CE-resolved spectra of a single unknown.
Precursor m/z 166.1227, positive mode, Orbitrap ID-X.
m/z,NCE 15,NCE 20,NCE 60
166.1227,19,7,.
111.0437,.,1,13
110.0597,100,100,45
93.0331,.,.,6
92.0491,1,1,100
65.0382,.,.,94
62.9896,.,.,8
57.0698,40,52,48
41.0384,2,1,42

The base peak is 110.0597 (C6H8NO+) when the collision energy is low and 92.0491 (C6H6N+) when it is high.
ADDUCT	[M+H]+
FRAGMENTS	110.0597 C6H8NO+, 92.0491 C6H6N+, 65.0382 C5H5+, 57.0698 C4H9+, 41.0384 C3H5+
FORMULA	C10H15NO
NAME	2-(2-methylpropoxy)aniline
SMILES	CC(C)COc1ccccc1N
